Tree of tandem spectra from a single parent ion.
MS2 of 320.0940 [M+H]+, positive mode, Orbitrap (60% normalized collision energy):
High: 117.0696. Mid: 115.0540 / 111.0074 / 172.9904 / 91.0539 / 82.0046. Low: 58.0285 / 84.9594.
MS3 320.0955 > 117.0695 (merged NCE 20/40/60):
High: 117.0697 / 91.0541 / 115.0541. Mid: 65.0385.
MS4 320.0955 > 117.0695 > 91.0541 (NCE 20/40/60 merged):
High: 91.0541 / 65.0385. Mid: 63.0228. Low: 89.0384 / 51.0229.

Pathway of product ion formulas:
C16H18NO4S+ -(C7H9NO4S)-> C9H9+ -(C2H2)-> C7H7+
Candidate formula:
C16H17NO4S
SMILES:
CN(C(=O)c1ccc(S(C)(=O)=O)o1)C1CCc2ccccc21
